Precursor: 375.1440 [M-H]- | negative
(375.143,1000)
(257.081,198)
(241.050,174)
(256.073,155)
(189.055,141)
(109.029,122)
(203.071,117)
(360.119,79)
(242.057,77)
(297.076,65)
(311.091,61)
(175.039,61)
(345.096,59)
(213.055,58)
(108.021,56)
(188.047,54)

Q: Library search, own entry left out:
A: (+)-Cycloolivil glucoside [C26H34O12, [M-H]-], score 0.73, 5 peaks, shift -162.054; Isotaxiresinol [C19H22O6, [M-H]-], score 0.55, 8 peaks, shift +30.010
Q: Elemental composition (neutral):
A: C20H24O7
Q: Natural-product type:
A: Shikimates and Phenylpropanoids; Lignans; Arylnaphthalene and aryltetralin lignans
Q: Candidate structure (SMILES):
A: COc1cc(C2c3cc(O)c(OC)cc3CC(O)(CO)C2CO)ccc1O
Q: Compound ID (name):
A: Cycloolivil
Q: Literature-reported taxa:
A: Cerbera manghas, Olea capensis, Stereospermum kunthianum and 10 more
Q: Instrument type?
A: Orbitrap ID-X
Q: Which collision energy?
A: stepped or merged NCE 20/45/60
